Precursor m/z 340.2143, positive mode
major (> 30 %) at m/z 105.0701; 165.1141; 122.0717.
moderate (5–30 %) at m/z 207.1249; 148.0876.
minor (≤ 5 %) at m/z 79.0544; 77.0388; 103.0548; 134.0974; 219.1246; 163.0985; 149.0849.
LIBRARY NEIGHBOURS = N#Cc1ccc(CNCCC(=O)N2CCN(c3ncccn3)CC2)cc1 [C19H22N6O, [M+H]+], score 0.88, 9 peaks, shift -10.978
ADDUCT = [M+H]+
CANDIDATE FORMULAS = C17H30N3O2P (-1.6 ppm), C19H25N5O (+3.3 ppm), C19H33NS2 (+4.7 ppm); 20 CHNOPSFCl formulas within 10 ppm
FORMULA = C19H25N5O
GROUPS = amide; secondary amine; benzene ring; piperazine; pyrimidine
SMILES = Cc1cccc(CNCCC(=O)N2CCN(c3ncccn3)CC2)c1
INSTRUMENT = Bruker timsTOF Pro 2
COLLISION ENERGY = 40 eV
CCS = 192.7
